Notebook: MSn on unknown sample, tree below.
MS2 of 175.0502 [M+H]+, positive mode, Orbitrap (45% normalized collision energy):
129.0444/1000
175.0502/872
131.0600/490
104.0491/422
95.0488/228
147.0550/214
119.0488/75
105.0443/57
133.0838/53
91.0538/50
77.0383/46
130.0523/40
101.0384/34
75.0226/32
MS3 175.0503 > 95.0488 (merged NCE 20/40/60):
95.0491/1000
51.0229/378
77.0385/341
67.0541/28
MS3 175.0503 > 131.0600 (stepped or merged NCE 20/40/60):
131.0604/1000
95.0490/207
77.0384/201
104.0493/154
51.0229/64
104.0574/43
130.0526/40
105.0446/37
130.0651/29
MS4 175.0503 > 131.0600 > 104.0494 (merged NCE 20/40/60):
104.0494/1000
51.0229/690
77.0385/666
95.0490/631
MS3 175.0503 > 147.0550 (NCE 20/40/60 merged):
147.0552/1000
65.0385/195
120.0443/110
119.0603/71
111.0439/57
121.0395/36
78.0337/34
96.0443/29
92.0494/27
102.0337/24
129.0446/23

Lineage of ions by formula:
C9H7N2O2+ -(CO2)-> C8H7N2+ -(CHN)-> C7H6N+
C9H7N2O2+ -(CO)-> C8H7N2O+
Q: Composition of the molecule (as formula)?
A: C9H6N2O2
Q: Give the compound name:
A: Quinoxaline-6-carboxylic acid
Q: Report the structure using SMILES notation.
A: O=C(O)c1ccc2nccnc2c1
